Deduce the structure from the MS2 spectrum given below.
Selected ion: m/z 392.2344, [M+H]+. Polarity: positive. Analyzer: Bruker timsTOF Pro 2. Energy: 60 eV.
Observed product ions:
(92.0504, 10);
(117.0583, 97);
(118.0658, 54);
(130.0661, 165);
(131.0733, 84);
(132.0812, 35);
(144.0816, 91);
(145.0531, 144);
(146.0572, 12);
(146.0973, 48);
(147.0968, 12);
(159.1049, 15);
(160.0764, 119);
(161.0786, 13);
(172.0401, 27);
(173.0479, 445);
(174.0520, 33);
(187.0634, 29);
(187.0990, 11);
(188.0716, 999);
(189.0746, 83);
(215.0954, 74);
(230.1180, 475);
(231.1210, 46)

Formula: C24H29N3O2
Smiles: CCCn1c(C)c(C(=O)N2CCC(c3ccncc3)CC2)c2cc(OC)ccc21
